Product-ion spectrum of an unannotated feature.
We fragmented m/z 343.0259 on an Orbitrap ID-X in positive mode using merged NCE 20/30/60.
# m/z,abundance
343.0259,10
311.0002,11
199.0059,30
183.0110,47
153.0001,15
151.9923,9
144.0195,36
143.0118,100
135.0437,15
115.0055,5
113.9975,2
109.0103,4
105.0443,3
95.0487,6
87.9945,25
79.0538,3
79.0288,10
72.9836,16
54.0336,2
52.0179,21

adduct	[M+H]+
neutral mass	342.0190
precursor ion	C12H12ClN4O4S+
fragments	199.0059 C8H7O4S+; 183.0110 C8H7O3S+; 153.0001 C7H5O2S+; 143.0118 C4H4ClN4+; 135.0437 C8H7O2+
formula	C12H11ClN4O4S
rdbe	9
groups	ester, methoxy, sulfonamide, benzene ring, aryl chloride
smiles	COC(=O)c1ccccc1S(=O)(=O)NNc1ccc(Cl)nn1
